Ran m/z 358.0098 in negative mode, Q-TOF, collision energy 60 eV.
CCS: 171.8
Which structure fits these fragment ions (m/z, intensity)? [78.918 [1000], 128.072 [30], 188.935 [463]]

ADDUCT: [M-H]-
NEUTRAL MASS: 359.0168
FORMULA: C14H15BrFNO4
FRAGMENTS: 188.935 C6H3BrFO-; 78.918 Br-
DIAGNOSTIC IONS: 78.918 = bromide
GROUPS: carboxylic acid; amide; benzene ring; piperidine; aryl fluoride; aryl bromide
SMILES: O=C(O)C1CCCN(C(=O)COc2ccc(Br)cc2F)C1
